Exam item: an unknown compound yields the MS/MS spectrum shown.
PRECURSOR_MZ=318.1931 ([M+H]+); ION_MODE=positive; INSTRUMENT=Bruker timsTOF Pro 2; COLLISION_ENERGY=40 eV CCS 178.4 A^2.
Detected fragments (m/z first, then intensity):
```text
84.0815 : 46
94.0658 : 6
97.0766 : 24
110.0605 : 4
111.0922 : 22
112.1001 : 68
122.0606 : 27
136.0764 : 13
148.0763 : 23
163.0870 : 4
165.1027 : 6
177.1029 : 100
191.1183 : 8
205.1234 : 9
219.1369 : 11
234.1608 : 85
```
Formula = C16H23N5O2
Smiles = COc1cc(CN2CCN(C(C)c3nc(C)no3)CC2)ccn1
